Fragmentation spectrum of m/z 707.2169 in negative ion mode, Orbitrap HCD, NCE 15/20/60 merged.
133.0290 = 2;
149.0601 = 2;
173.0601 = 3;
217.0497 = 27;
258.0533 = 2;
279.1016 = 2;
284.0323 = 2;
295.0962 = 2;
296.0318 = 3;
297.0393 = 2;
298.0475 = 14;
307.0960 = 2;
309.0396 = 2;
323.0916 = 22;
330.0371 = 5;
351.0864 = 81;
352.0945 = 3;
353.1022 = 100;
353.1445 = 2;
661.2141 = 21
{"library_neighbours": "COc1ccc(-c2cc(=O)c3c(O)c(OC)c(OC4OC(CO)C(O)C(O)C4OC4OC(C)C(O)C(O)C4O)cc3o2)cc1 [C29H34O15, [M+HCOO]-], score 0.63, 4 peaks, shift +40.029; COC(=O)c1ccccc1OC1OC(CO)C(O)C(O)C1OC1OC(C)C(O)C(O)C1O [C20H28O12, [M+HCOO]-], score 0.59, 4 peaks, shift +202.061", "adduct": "[M+HCOO]-", "neutral_mass": "662.2211", "formula": "C32H38O15", "fragments": "353.1022 C20H17O6-; 351.0864 C20H15O6-; 323.0916 C19H15O5-", "class": "Phenylpropanoids and polyketides > Flavonoids", "np_class": "Shikimates and Phenylpropanoids > Flavonoids > Flavonols", "name": "Epimedoside A", "smiles": "C1(O)C(O)C(CO)OC(Oc2cc(O)c3c(=O)c(OC4OC(C)C(O)C(O)C4O)c(-c4ccc(O)cc4)oc3c2CC=C(C)C)C1O"}
